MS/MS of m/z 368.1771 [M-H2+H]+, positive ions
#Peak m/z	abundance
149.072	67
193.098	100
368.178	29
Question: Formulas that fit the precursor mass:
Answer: C21H24FN3O2 (+0.6 ppm), C14H24FN9S (-1.3 ppm), C15H30Cl2FN5 (-2.0 ppm); 51 CHNOPSFCl formulas within 10 ppm
Question: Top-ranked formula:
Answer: C21H24FN3O2
Question: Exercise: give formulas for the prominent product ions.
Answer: 193.098 C10H13N2O2+
Question: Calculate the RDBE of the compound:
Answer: 11
Question: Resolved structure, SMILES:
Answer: CC1Cc2c(C(=O)N3CC=C(c4ccccc4F)CC3)nn(C)c2C(C)O1
Question: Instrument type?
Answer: Bruker timsTOF Pro 2
Question: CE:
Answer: 20/40/60 eV combined
Question: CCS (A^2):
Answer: 191.9
